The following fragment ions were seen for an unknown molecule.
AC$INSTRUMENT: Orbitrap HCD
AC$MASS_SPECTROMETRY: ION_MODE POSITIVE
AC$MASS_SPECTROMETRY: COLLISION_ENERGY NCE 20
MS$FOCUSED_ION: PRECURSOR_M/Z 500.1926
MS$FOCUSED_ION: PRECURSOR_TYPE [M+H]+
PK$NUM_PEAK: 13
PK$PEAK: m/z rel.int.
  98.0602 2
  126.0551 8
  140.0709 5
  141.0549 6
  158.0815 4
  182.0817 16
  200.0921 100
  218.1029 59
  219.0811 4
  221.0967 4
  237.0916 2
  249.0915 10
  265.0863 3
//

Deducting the [M+H]+ adduct from the precursor gives 500.1926 - 1.0073 = 499.1853 Da.
Of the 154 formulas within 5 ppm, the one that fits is C26H29NO9 (+2.2 ppm, RDBE 13).
Identify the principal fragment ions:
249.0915 C17H13O2+, loss of C9H17NO7
218.1029 C9H16NO5+, loss of C17H14O4
200.0921 C9H14NO4+, loss of C17H16O5
182.0817 C9H12NO3+, loss of C17H18O6
141.0549 C7H9O3+, loss of C19H21NO6
140.0709 C7H10NO2+, loss of C19H20O7
126.0551 C6H8NO2+, loss of C20H22O7
Explained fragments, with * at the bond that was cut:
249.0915 *C1OC(=O)C(C(*)c2ccccc2)=C1c1ccccc1
218.1029 *C1OC(COC)C(O)C(O)C1NC(C)=O
Identified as COCC1OC(OC2OC(=O)C(C(O)c3ccccc3)=C2c2ccccc2)C(NC(C)=O)C(O)C1O (molecular formula C26H29NO9).
Which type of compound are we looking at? Organic oxygen compounds > Organooxygen compounds > Carbohydrates and carbohydrate conjugates
